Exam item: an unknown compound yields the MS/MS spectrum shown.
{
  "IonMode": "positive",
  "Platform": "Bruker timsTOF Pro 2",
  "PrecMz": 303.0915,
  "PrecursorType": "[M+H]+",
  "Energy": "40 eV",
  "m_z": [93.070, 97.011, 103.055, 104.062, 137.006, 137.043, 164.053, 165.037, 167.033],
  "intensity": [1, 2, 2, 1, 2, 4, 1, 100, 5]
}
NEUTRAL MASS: 302.0837
PRECURSOR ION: C14H15N4O2S+
FORMULA: C14H14N4O2S
RDBE: 10
SMILES: n1oc(-c2cc3c(s2)CCCC3)nc1Cc1noc(C)n1
